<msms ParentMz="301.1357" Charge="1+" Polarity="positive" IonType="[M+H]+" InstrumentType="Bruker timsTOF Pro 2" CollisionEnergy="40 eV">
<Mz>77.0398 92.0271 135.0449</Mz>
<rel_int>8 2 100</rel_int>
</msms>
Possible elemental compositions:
C17H17FN2O2 (+3.4 ppm), C13H26Cl2O3 (+8.4 ppm), C14H18F6 (-9.5 ppm); 36 CHNOPSFCl formulas within 10 ppm
Elemental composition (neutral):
C17H17FN2O2
Which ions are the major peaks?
135.0449 C8H7O2+
Is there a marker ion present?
135.0449 = methylenedioxybenzyl or methoxybenzoyl
Annotated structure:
COc1ccccc1C(=O)Nc1ccc2c(c1F)CCNC2
